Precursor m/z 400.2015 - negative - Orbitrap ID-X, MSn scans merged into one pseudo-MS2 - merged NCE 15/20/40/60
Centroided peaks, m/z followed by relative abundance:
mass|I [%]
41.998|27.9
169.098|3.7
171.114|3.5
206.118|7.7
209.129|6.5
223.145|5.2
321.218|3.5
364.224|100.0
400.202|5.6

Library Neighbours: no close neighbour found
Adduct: [M+Cl]-
Formula: C19H31N3O4
Fragments: 364.224 C19H30N3O4-; 206.118 C12H16NO2-; 41.998 CNO-
Groups: amide; imide; alcohol; urea
Smiles: CC1CC(C)(C)CC2(C1)NC(=O)N(CC(=O)NC(C)(CO)C1CC1)C2=O
